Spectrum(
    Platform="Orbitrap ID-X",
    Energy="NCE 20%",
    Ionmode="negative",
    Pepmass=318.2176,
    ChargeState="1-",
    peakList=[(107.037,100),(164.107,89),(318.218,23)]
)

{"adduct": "[M-H]-", "neutral_mass": "319.2260", "formula": "C18H29N3O2", "fragments": "164.107 C10H14NO-; 107.037 C6H5NO-", "smiles": "CCCCOc1ccc(NC(=O)NCC2CCN(C)CC2)cc1"}
